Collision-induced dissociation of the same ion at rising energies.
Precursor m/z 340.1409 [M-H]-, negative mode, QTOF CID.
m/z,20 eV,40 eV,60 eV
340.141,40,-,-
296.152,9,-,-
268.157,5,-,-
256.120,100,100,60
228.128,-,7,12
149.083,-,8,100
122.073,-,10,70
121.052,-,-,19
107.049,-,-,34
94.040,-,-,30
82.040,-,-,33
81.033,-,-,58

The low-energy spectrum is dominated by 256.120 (C13H14N5O-), the high-energy spectrum by 149.083 (C7H9N4-).
What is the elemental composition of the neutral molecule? C17H19N5O3. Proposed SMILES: O=C(O)c1ccc(C(=O)N2CCCC(c3nncn3C3CC3)C2)nc1. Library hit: 6-[3-(4-cyclopropyl-4H-1,2,4-triazol-3-yl)piperidine-1-carbonyl]pyridine-3-carboxylic acid.
